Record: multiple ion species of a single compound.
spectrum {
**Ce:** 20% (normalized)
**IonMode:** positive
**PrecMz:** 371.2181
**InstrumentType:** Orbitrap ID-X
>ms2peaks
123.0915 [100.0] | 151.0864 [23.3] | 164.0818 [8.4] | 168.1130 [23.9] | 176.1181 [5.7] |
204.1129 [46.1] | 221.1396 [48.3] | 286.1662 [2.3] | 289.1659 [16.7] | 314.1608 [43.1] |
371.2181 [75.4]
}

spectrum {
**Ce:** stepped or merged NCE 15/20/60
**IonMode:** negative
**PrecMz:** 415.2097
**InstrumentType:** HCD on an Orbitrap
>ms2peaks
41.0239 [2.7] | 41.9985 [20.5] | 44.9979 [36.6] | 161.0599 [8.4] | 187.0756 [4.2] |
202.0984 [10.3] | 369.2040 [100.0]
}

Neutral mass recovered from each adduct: 370.2108 from 371.2181 as [M+H]+; 370.2115 from 415.2097 as [M+HCOO]-.
{"formula": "C19H26N6O2", "fragments": "from the [M+HCOO]- precursor, 369.2040 C19H25N6O2-; 202.0984 C11H12N3O-; 41.9985 CNO-", "smiles": "Cc1nn(C)c(C)c1CC(=O)NC1CC(=O)N(C2CC2)C1c1ccnn1C"}
